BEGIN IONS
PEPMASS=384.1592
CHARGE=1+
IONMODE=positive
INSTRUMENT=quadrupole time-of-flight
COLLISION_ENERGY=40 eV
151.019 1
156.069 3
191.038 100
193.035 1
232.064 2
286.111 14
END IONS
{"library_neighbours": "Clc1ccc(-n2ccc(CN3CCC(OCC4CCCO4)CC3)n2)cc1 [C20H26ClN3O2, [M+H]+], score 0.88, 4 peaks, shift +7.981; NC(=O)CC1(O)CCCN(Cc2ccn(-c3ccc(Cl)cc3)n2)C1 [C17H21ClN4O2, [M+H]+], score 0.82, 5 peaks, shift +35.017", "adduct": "[M+H]+", "formula": "C20H22ClN5O", "rdbe": "12", "groups": "tertiary amine, benzene ring, pyrrolidine, pyrazole, aryl chloride", "smiles": "CCc1nnc(C23CCC2CCN3Cc2ccn(-c3ccc(Cl)cc3)n2)o1"}
